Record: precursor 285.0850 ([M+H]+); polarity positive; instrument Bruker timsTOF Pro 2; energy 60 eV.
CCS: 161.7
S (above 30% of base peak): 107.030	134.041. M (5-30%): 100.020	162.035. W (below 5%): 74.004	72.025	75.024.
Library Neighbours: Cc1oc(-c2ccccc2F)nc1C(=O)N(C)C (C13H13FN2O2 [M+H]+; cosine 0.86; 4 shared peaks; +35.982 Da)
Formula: C13H11F3N2O2
Fragments: 162.035 C9H5FNO+; 134.041 C8H5FN+; 107.030 C4H5F2O+; 100.020 C4H3FNO+
Name: 3-(difluoromethyl)-1-(5-fluoro-1H-indole-2-carbonyl)azetidin-3-ol
Smiles: O=C(c1cc2cc(F)ccc2[nH]1)N1CC(O)(C(F)F)C1
